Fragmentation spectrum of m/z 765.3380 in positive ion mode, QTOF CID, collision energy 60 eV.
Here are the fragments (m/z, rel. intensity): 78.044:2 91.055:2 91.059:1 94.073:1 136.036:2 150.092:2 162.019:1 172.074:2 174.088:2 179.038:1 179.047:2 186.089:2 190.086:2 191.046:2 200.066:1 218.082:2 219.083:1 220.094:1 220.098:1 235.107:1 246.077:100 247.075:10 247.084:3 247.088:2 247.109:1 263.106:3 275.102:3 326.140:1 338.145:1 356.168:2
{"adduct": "[2M+H]+", "neutral_mass": "382.1641", "formula": "C20H22N4O4", "fragments": "275.102 C14H15N2O4+, 247.084 C11H11N4O3+, 246.077 C13H12NO4+", "groups": "amide; imide; phenol; benzene ring; alkyne", "smiles": "C#CCCC1(CCNC(=O)c2ccc(N3C(=O)CC(C)(C)C3=O)cc2O)N=N1"}
